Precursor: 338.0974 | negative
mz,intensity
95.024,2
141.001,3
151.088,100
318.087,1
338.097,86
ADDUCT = [M-H]-
NEUTRAL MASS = 339.1053
FORMULA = C15H18FN3O3S
GROUPS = sulfonamide, benzene ring, pyrazole, aryl fluoride
SMILES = O=S(=O)(NCC1CCCOC1c1cn[nH]c1)c1ccccc1F
NAME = 2-fluoro-N-{[(2R,3S)-2-(1H-pyrazol-4-yl)oxan-3-yl]methyl}benzene-1-sulfonamide
INSTRUMENT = Bruker timsTOF Pro 2
COLLISION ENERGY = 20 eV
CCS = 193.3
